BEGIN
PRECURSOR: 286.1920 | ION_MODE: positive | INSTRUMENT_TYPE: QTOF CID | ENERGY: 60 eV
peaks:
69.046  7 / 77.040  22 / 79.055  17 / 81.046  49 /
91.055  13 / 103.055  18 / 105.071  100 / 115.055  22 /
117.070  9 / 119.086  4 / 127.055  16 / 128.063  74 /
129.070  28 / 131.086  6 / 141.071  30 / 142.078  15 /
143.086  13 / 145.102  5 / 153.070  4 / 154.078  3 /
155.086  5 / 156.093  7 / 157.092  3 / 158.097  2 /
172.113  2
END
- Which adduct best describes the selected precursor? [M+H]+
- Formula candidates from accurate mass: C9H25ClFN7 (+1.1 ppm), C17H23N3O (+2.1 ppm), C7H21F2N9O (+3.5 ppm), C12H23F4N3 (+6.7 ppm), C14H27N3OS (-9.7 ppm); 11 CHNOPSFCl formulas within 10 ppm
- Assigned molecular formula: C17H23N3O
- What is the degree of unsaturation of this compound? 8
- Top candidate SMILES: Cc1ccccc1C1(CNCc2ncc[nH]2)CCOCC1
- Which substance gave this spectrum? [(1H-imidazol-2-yl)methyl]({[4-(2-methylphenyl)oxan-4-yl]methyl})amine
